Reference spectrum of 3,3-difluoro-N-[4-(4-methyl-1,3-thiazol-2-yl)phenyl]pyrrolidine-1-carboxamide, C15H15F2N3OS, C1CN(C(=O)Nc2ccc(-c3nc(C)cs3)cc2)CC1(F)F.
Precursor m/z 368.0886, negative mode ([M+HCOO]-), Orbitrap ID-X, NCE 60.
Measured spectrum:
| m/z | rel. int. | ion |
|---|---|---|
| 41.998 | 6 | CNO- |
| 44.998 | 4 |  |
| 66.034 | 15 | C4H4N- |
| 70.996 | 11 |  |
| 84.025 | 5 | C4H3FN- |
| 117.045 | 51 | C7H5N2- |
| 189.048 | 100 |  |
| 215.028 | 2 | C11H7N2OS- |
